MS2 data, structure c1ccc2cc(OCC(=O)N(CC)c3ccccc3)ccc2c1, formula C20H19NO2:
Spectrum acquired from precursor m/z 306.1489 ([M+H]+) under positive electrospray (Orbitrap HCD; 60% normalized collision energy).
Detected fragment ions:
Mz 93.0569 Int 100 <C6H7N+> | Mz 106.0647 Int 95 <C7H8N+> | Mz 134.0960 Int 69 <C9H12N+> | Mz 129.0694 Int 69 <C10H9+> | Mz 91.0538 Int 50 <C7H7+> | Mz 92.0616 Int 45 | Mz 157.0643 Int 20 <C11H9O+> | Mz 162.0910 Int 19 <C10H12NO+> | Mz 79.0538 Int 15 <C6H7+> | Mz 145.0644 Int 14 <C10H9O+> | Mz 128.0617 Int 13 <C10H8+> | Mz 144.0565 Int 12 <C10H8O+> | Mz 134.0596 Int 12 <C8H8NO+> | Mz 120.0803 Int 8 <C8H10N+> | Mz 94.0647 Int 7 <C6H8N+>
